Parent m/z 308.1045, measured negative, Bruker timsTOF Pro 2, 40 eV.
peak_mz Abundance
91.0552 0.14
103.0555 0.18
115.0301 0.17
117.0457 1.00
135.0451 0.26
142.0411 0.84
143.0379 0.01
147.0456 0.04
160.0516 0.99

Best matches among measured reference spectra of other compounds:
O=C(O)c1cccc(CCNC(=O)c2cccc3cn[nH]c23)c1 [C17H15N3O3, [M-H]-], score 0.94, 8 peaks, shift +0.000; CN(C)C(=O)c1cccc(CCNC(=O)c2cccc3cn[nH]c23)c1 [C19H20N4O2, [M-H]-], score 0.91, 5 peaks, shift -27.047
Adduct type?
[M-H]-
Neutral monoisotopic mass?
309.1113
Candidate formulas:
C9H17ClFN7O2 (+0.5 ppm), C10H15N9OS (-0.8 ppm), C10H21ClN5O2P (-1.2 ppm), C17H15N3O3 (+1.4 ppm); 40 CHNOPSFCl formulas within 10 ppm
What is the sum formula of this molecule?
C17H15N3O3
Product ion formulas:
160.0516 C8H6N3O-; 142.0411 C8H4N3-; 135.0451 C8H7O2-; 117.0457 C7H5N2-; 103.0555 C8H7-
Candidate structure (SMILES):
O=C(O)c1ccc(CCNC(=O)c2cccc3cn[nH]c23)cc1
